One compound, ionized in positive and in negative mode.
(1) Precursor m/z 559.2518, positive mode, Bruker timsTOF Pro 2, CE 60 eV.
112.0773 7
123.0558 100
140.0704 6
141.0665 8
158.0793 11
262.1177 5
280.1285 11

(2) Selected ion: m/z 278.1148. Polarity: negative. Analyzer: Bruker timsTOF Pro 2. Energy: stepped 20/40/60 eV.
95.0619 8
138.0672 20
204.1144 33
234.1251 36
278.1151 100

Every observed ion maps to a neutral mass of 279.1223 from 559.2518 as [2M+H]+; 279.1221 from 278.1148 as [M-H]-.
Q: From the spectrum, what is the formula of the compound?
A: C13H17N3O4
Q: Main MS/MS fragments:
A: from the [M-H]- precursor, 234.1251 C12H16N3O2-, 204.1144 C11H14N3O-, 138.0672 C6H8N3O-, 95.0619 C5H7N2-
Q: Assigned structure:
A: Cc1n[nH]c(C(=O)N2CC3COCC3(C(=O)O)C2)c1C
